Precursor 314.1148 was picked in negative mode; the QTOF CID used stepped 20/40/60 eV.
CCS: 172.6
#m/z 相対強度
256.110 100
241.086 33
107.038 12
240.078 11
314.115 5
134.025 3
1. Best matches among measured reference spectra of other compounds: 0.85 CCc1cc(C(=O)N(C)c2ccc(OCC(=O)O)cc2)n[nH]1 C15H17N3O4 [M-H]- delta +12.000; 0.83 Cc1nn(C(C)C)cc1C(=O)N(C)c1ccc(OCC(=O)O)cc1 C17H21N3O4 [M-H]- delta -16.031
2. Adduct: [M-H]-
3. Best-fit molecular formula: C16H17N3O4
4. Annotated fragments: 256.110 C14H14N3O2-, 240.078 C13H10N3O2-, 107.038 C6H5NO-
5. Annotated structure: CN(C(=O)c1cnn(C2CC2)c1)c1ccc(OCC(=O)O)cc1
